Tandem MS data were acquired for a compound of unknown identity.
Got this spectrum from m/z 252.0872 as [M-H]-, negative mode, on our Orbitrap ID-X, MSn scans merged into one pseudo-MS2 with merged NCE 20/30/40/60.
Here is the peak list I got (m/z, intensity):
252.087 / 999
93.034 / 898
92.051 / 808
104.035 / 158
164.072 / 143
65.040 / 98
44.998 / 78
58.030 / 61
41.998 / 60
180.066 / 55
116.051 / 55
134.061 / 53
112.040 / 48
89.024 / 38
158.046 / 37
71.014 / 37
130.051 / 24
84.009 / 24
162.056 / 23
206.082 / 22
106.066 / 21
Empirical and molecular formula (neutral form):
C12H15NO5
What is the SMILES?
CC(Oc1ccccc1)C(=O)NCC(O)C(=O)O
